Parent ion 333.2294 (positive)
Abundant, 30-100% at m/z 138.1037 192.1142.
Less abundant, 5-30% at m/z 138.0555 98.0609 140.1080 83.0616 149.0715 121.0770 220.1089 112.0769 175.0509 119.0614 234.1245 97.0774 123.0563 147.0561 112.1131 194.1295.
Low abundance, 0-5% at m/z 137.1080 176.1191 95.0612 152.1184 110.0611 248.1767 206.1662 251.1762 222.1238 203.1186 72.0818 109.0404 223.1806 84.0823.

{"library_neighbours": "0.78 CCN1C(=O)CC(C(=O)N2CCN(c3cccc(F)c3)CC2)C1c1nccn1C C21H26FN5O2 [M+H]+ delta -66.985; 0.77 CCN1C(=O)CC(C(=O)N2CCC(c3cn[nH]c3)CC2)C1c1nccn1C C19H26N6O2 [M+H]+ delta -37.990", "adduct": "[M+H]+", "candidate_formulas": "C16H33N2O3P (-2.3 ppm), C18H28N4O2 (+2.7 ppm), C13H28F4N4O (+6.6 ppm); 14 CHNOPSFCl formulas within 10 ppm", "formula": "C18H28N4O2", "fragments": "192.1142 C10H14N3O+, 138.1037 C7H12N3+, 138.0555 C7H8NO2+", "smiles": "C1(CN(CCC)C(=O)C2CC(=O)N(CC)C2c2nccn2C)CC1", "instrument": "Bruker timsTOF Pro 2", "collision_energy": "40 eV", "ccs": "183.6"}
